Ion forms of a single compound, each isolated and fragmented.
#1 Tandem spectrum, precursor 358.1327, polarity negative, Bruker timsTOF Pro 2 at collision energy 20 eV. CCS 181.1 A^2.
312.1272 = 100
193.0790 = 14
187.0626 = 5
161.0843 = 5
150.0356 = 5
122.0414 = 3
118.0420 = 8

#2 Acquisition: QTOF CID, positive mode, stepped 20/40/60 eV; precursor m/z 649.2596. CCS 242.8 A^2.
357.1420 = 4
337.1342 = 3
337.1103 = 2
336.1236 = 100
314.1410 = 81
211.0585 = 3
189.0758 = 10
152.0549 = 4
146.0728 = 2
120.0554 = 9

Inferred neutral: 313.1345 from 358.1327 as [M+HCOO]-; 313.1352 from 649.2596 as [2M+Na]+
FORMULA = C16H16FN5O
FRAGMENTS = from the [2M+Na]+ precursor, 336.1236 C16H16FN5NaO+, 120.0554 C6H6N3+
NAME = 1-[(4-fluorophenyl)methyl]-3-(1-{[1,2,4]triazolo[4,3-a]pyridin-3-yl}ethyl)urea
SMILES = CC(NC(=O)NCc1ccc(F)cc1)c1nnc2ccccn12
